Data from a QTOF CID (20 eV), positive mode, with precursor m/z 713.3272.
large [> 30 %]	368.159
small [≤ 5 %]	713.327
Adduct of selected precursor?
[2M+Na]+
MolecularFormula:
C18H23N3O4
